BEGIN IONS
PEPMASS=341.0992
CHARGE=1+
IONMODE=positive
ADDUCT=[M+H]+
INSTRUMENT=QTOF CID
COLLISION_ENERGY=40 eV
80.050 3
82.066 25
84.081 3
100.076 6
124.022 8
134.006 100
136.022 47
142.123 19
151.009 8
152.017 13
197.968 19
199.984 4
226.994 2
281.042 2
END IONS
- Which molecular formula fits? C15H20N2O3S2
- Give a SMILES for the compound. CCCOC1CCCN(S(=O)(=O)c2cnc3ccsc3c2)C1
- Name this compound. 3-propoxy-1-{thieno[3,2-b]pyridine-6-sulfonyl}piperidine
